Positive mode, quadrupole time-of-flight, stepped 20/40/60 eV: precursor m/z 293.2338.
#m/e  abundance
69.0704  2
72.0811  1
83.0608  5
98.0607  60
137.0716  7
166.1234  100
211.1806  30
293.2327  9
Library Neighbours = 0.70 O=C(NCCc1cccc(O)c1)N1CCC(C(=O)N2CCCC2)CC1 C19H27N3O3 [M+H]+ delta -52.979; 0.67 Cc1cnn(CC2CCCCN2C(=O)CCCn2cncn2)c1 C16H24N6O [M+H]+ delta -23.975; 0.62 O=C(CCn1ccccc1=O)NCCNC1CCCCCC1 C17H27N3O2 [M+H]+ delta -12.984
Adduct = [M+H]+
Neutral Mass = 292.2263
Candidate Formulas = C16H28N4O (+0.7 ppm), C14H33N2O2P (-4.9 ppm), C15H32O5 (+5.3 ppm), C15H33ClN2O (-5.5 ppm), C9H25FN10 (+6.0 ppm); 7 CHNOPSFCl formulas within 10 ppm
Formula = C16H28N4O
Fragments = 211.1806 C12H23N2O+, 166.1234 C10H16NO+, 137.0716 C7H9N2O+, 98.0607 C5H8NO+, 83.0608 C4H7N2+
Smiles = Cc1cnn(CCC(=O)N(CCN(C)C)C2CCCC2)c1
